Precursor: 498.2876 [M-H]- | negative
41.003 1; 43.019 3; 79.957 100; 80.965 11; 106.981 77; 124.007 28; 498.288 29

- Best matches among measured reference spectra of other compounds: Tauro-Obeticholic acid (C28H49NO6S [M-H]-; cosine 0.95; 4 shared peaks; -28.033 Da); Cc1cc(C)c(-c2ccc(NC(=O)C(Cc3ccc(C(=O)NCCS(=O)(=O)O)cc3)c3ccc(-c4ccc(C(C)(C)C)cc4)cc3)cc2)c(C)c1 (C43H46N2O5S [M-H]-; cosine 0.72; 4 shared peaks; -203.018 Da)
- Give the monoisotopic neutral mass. 499.2968
- Which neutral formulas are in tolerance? C22H47ClFN5S2 (+0.7 ppm), C25H40F3N5S (-1.6 ppm), C29H41NO6 (+3.0 ppm), C26H45NO6S (-3.8 ppm); 50 CHNOPSFCl formulas within 5 ppm
- what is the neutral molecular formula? C26H45NO6S
- Formula, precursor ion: C26H44NO6S-
- Determine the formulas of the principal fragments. 124.007 C2H6NO3S-, 106.981 C2H3O3S-, 79.957 O3S-
- Can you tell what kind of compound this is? Lipids and lipid-like molecules > Steroids and steroid derivatives > Bile acids, alcohols and derivatives
- Classify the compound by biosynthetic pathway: Terpenoids > Steroids
- Give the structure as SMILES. CC(CCC(=O)NCCS(=O)(=O)O)C1CCC2C3CCC4CC(O)CCC4(C)C3CC(O)C12C
- Identify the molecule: Taurodeoxycholic acid
- MS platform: Orbitrap ID-X, MSn scans merged into one pseudo-MS2
- Energy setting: merged NCE 20/40/60/75
